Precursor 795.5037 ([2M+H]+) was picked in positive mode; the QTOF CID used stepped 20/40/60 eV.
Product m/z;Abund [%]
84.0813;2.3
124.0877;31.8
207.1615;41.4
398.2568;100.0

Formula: C22H31N5O2
Smiles: CCOc1cc(C)ccc1CNC(=O)N1CCCCC1c1nnc2n1CCCC2
